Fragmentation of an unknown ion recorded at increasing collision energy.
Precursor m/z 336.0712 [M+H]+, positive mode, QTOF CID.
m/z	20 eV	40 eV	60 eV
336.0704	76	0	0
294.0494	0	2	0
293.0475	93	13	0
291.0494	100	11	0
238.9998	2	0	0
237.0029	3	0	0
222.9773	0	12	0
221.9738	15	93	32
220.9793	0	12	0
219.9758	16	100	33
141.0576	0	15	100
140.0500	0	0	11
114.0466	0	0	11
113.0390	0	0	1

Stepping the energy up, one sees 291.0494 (C14H16BrN2+) lose its lead to 141.0576 (C10H7N+).
{"formula": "C15H18BrN3O", "smiles": "CCC(C)(NCc1cc(Br)cc2cccnc12)C(N)=O"}
